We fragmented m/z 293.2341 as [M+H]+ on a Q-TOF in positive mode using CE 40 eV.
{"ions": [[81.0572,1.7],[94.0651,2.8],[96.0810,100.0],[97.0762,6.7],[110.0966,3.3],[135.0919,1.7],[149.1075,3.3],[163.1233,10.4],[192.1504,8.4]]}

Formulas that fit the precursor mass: C16H28N4O (+1.8 ppm), C13H29FN4O2 (-2.2 ppm), C14H33N2O2P (-3.9 ppm), C15H33ClN2O (-4.5 ppm), C15H32O5 (+6.3 ppm); 7 CHNOPSFCl formulas within 10 ppm
MolecularFormula: C16H28N4O
Label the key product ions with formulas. 192.1504 C11H18N3+, 163.1233 C10H15N2+, 96.0810 C6H10N+
Can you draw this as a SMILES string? CC(C)NC(=O)CCN1CCC(Cc2nccn2C)CC1
Give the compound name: 3-{4-[(1-methyl-1H-imidazol-2-yl)methyl]piperidin-1-yl}-N-(propan-2-yl)propanamide
